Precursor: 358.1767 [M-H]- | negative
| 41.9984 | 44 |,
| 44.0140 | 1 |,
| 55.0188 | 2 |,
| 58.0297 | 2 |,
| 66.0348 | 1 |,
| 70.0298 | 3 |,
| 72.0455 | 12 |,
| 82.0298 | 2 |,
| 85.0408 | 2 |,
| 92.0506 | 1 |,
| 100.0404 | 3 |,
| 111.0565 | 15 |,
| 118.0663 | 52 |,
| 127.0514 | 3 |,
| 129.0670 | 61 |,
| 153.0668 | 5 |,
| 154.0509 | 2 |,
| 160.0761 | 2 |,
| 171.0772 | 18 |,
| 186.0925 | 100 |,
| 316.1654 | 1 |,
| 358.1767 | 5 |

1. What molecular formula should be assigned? C19H25N3O4
2. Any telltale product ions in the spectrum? 41.9984 = cyanate
3. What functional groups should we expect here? amide; alcohol; benzene ring; pyrrolidine
4. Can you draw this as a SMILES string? CC(=O)N1CC(O)CC1C(=O)NC(C)c1ccc(NC(=O)C2CC2)cc1
5. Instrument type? Orbitrap ID-X, MSn scans merged into one pseudo-MS2
6. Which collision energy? stepped or merged NCE 20/30/40/60
